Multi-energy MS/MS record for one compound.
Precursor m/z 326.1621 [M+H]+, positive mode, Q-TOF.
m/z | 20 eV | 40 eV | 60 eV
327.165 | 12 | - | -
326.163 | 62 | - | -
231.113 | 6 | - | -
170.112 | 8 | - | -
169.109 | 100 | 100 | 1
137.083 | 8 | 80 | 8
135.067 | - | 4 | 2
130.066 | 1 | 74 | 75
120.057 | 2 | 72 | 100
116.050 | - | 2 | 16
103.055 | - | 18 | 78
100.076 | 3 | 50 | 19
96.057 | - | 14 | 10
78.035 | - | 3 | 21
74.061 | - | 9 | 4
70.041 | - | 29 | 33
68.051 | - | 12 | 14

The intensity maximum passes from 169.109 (C7H13N4O+) at low energy to 120.057 (C6H6N3+) at high energy.
What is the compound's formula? C17H19N5O2. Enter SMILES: c1cc(C#N)ccc1CCC(=O)N1CC(OC)CC1c1ncn[nH]1.
